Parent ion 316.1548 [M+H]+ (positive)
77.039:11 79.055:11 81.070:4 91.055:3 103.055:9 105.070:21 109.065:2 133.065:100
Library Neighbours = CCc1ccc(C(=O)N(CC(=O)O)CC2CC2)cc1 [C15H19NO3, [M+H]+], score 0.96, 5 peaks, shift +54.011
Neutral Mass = 315.1471
Candidate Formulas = C11H21N7O2S (-0.7 ppm), C18H21NO4 (+1.5 ppm), C16H18FN5O (-6.4 ppm); 35 CHNOPSFCl formulas within 10 ppm
Formula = C18H21NO4
Fragments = 133.065 C9H9O+, 105.070 C8H9+, 103.055 C8H7+, 81.070 C6H9+, 79.055 C6H7+, 77.039 C6H5+
Smiles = O=C(O)C1CC12CCN(C(=O)Cc1ccc3c(c1)CCO3)CC2
Instrument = Bruker timsTOF Pro 2
Collision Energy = 60 eV
Ccs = 178.7
